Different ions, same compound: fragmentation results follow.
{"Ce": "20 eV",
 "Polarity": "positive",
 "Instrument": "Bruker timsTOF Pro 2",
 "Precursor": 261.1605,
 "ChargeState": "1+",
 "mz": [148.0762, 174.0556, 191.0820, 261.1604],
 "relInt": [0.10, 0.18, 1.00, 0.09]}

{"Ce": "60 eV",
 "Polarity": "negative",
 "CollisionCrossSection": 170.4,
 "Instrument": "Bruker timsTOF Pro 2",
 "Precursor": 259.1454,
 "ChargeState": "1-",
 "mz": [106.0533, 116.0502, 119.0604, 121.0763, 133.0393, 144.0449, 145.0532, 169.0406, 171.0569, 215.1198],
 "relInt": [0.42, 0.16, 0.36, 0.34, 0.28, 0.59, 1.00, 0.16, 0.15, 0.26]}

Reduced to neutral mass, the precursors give 260.1532 from 261.1605 as [M+H]+, 260.1527 from 259.1454 as [M-H]-.
1. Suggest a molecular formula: C15H20N2O2
2. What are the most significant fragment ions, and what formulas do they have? from the [M-H]- precursor, 145.0532 C9H7NO-, 144.0449 C9H6NO-, 121.0763 C7H9N2-, 119.0604 C7H7N2-, 106.0533 C6H6N2-
3. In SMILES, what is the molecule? CCC(C)(C)NC(=O)c1ccc2c(c1)CCC(=O)N2
